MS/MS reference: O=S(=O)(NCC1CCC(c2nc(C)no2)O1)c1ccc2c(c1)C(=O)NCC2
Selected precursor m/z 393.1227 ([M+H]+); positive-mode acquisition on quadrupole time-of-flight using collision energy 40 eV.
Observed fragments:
83.049:9% / 111.055:8% / 118.065:12% / 146.061:100% / 149.071:9% / 167.082:11% / 196.043:10% / 210.022:36% / 227.049:27% / 228.040:9% / 239.049:12% / 265.064:11%
CCS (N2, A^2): 181.5
